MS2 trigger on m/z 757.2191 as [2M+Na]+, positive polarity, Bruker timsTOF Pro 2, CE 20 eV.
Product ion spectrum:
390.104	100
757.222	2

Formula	C17H16F3N3O3
Rdbe	10
